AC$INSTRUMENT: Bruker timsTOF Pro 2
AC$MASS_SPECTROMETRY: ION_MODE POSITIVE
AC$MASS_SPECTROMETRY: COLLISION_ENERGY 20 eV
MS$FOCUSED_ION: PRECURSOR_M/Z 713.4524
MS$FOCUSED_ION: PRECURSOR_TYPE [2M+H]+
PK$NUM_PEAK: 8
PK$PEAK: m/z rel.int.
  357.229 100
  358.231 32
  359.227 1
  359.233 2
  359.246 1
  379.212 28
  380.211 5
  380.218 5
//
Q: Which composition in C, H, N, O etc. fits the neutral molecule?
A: C20H28N4O2
